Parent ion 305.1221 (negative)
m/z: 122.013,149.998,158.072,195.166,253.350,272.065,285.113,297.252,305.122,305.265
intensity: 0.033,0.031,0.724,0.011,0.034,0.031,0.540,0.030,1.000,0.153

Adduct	[M-H]-
Neutral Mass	306.1292
Formula	C15H16F2N4O
Fragments	272.065 C14H8F2N3O-; 158.072 C9H8N3-
Smiles	n1cc(C(=O)NC2CCCC2(F)F)cc(-c2cnn(C)c2)c1
Instrument	Bruker timsTOF Pro 2
Collision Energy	stepped 20/40/60 eV
Ccs	190.8
